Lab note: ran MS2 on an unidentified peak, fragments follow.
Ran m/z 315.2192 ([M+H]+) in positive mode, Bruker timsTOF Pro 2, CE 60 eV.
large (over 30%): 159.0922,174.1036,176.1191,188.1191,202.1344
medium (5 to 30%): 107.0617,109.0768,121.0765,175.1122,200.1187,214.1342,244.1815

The [M+H]+ assignment implies a neutral mass of 315.2192 - 1.0073 = 314.2119 Da.
Within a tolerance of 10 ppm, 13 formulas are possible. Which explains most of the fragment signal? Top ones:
C18H26N4O +4.0 ppm, 97%
C8H24F2N10O +5.3 ppm, 79%
C11H23FN10 +8.9 ppm, 45%
Highest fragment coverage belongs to C18H26N4O, which deviates by +4.0 ppm and has RDBE 8.
Consistent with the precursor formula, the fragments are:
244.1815 C15H22N3+, loss of C3H5NO
202.1344 C12H16N3+, loss of C6H11NO
188.1191 C11H14N3+, loss of C7H13NO
176.1191 C10H14N3+, loss of C8H13NO
174.1036 C10H12N3+, loss of C8H15NO
159.0922 C10H11N2+, loss of C8H16N2O
109.0768 C6H9N2+, loss of C12H18N2O
Hence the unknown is CC(=O)NCC1CCCN(c2nc(C3CC3)nc3c2CCC3)C1, corresponding to C18H26N4O.
